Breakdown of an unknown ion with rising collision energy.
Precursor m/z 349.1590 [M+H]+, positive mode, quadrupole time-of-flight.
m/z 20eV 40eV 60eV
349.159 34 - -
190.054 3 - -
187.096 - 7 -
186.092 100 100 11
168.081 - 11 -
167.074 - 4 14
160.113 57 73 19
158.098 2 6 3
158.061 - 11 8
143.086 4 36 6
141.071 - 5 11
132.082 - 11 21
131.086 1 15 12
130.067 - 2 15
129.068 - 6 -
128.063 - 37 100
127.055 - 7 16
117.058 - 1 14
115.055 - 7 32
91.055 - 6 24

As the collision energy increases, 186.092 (C12H12NO+) gives way to 128.063 (C10H8+) as the dominant ion.
1. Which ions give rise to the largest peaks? 186.092 C12H12NO+, 168.081 C12H10N+, 160.113 C11H14N+, 158.061 C10H8NO+, 143.086 C11H11+, 141.071 C11H9+, 132.082 C9H10N+, 131.086 C10H11+
2. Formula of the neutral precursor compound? C18H24N2O3S
3. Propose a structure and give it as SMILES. N1(C(=O)NCC2CCS(=O)(=O)CC2)CCC=C(c2ccccc2)C1
